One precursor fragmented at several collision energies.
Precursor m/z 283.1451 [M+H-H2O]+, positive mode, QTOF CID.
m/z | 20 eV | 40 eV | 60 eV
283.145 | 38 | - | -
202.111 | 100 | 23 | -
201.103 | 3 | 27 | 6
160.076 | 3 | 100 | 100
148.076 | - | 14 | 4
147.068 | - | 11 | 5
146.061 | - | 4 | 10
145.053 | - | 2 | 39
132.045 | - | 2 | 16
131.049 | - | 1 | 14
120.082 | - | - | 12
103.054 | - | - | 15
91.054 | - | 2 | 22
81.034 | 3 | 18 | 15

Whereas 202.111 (C12H14N2O+) is the most intense fragment under gentle conditions, 160.076 (C10H10NO+) prevails under harsh ones.
fragments	202.111 C12H14N2O+; 201.103 C12H13N2O+; 160.076 C10H10NO+; 148.076 C9H10NO+; 147.068 C9H9NO+; 145.053 C9H7NO+; 132.045 C8H6NO+; 131.049 C9H7O+
formula	C17H20N2O3
smiles	C1CN(Cc2ccco2)CCN1C(=O)Cc1ccccc1O
